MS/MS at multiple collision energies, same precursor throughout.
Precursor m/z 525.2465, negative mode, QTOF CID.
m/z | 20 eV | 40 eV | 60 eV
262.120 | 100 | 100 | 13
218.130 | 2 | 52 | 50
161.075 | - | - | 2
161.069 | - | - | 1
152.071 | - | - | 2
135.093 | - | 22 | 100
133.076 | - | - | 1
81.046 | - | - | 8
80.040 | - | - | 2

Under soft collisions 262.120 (C13H16N3O3-) leads; under hard collisions 135.093 (C8H11N2-) leads.
ADDUCT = [2M-H]-
FRAGMENTS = 262.120 C13H16N3O3-, 218.130 C12H16N3O-, 135.093 C8H11N2-
FORMULA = C13H17N3O3
SMILES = c1ncn(C)c1C1C(C(=O)O)CCC(=O)N1C1CC1
